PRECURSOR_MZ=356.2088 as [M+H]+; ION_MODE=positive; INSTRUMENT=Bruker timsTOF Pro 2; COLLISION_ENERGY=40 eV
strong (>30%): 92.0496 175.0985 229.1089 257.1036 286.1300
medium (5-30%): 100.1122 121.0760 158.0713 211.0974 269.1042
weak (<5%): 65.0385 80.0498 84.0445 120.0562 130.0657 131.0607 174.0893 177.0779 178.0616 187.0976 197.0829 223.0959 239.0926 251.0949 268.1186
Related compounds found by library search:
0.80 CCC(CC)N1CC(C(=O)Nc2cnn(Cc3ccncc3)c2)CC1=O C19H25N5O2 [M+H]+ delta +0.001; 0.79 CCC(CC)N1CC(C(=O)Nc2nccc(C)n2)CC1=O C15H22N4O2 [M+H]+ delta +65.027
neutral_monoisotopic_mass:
355.2008
Formula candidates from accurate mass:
C11H27ClFN9O (+1.2 ppm), C19H25N5O2 (+2.0 ppm), C13H30ClN5O4 (+8.1 ppm), C12H30N5O5P (+8.6 ppm); 33 CHNOPSFCl formulas within 10 ppm
Candidate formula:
C19H25N5O2
Assigned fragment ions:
286.1300 C14H16N5O2+, 257.1036 C13H13N4O2+, 229.1089 C12H13N4O+, 175.0985 C9H11N4+, 92.0496 C6H6N+
Identify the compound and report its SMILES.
CCC(CC)N1CC(C(=O)Nc2cnn(Cc3ccccn3)c2)CC1=O
